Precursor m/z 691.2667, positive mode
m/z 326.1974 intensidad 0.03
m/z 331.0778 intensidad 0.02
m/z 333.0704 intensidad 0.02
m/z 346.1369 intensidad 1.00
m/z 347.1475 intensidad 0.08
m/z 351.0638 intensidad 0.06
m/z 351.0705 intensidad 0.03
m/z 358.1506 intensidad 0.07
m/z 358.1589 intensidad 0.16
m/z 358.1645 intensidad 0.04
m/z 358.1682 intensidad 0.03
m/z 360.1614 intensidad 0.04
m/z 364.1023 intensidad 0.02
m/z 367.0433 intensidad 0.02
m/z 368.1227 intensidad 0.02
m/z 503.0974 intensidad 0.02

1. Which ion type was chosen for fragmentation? [2M+H]+
2. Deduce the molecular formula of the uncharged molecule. C15H18F3N3O3
3. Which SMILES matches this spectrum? Cc1nn(CC(F)(F)F)cc1C(=O)N1CCC2(CC1)CC2C(=O)O
4. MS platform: Bruker timsTOF Pro 2
5. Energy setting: 20 eV
6. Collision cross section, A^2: 242.4
